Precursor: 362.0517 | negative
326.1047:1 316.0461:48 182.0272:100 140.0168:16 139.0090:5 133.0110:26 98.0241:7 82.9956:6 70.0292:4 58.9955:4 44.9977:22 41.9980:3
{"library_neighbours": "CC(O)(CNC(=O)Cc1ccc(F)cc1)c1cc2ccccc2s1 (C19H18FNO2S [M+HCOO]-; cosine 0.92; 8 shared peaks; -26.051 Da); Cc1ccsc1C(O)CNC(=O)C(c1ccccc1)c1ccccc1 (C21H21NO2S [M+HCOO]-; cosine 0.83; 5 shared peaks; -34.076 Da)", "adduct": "[M+HCOO]-", "neutral_mass": "317.0544", "candidate_formulas": "C16H15NO2S2 (-2.9 ppm), C9H12N5O6P (+3.1 ppm), C10H11F4NO6 (+3.9 ppm), C9H20NO5PS2 (+4.6 ppm); 36 CHNOPSFCl formulas within 5 ppm", "formula": "C16H15NO2S2", "smiles": "c1(C(C)(O)CNC(=O)c2ccsc2)cc2ccccc2s1", "instrument": "Orbitrap ID-X", "collision_energy": "stepped or merged NCE 15/20/60"}
